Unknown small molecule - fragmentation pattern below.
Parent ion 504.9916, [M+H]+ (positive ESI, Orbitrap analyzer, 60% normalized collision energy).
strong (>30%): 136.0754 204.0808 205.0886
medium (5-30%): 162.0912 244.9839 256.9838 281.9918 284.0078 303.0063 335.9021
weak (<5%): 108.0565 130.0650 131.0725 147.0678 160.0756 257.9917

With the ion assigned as [M+H]+, the free molecule has mass 504.9916 - 1.0073 = 503.9843.
The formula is C22H19Br2FN2O (-1.0 ppm, RDBE 13).
Observed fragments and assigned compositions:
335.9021 C13H8Br2N+, loss of C9H12FNO
303.0063 C15H11BrFN+, loss of C7H9BrNO
256.9838 C13H8BrN+, loss of C9H12BrFNO
162.0912 C10H12NO+, loss of C12H8Br2FN
136.0754 C8H10NO+, loss of C14H10Br2FN
Explained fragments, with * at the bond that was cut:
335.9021 *Cn1c2ccc(Br)cc2c2cc(Br)ccc21
162.0912 *CC(*)CNc1cccc(OC)c1
136.0754 *CNc1cccc(OC)c1
Identity: P7C3-A20, C22H19Br2FN2O, structure COc1cccc(NCC(F)Cn2c3ccc(Br)cc3c3cc(Br)ccc32)c1.
